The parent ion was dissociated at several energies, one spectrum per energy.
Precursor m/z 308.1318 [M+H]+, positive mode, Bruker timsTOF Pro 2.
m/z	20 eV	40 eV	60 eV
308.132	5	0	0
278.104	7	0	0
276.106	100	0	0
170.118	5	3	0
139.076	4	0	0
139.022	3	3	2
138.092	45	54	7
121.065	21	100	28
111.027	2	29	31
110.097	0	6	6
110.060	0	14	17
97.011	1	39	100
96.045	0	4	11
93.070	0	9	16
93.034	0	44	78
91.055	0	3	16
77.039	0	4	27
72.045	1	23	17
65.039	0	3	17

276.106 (C15H18NO2S+) rules the low-energy spectrum, and 97.011 (C5H5S+) rules the high-energy one.
Q: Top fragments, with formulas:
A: 276.106 C15H18NO2S+; 138.092 C8H12NO+; 121.065 C8H9O+; 111.027 C6H7S+; 110.060 C6H8NO+; 97.011 C5H5S+; 96.045 C5H6NO+; 93.070 C7H9+
Q: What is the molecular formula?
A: C16H21NO3S
Q: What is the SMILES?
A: COC(=O)C1C2CCC(C2)C1NC(=O)CCc1ccsc1
Q: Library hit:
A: methyl 3-[3-(thiophen-3-yl)propanamido]bicyclo[2.2.1]heptane-2-carboxylate
